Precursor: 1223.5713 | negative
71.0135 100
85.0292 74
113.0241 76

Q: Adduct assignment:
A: [M-H]-
Q: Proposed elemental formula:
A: C57H92O28
Q: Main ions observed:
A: 113.0241 C5H5O3-, 85.0292 C4H5O2-, 71.0135 C3H3O2-
Q: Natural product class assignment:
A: Terpenoids / Triterpenoids / Oleanane triterpenoids
Q: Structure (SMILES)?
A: CC1OC(OC2C(OC(=O)C34CCC(C)(C)CC3C3=CCC5C6(C)CC(O)C(OC7OC(CO)C(O)C(O)C7O)C(C)(CO)C6C(O)CC5(C)C3(C)CC4O)OCC(O)C2O)C(O)C(O)C1OC1OCC(O)C(OC2OCC(O)(CO)C2O)C1O
Q: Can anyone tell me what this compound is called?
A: Butyroside B
Q: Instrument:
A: Orbitrap ID-X
Q: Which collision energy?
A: NCE 60%
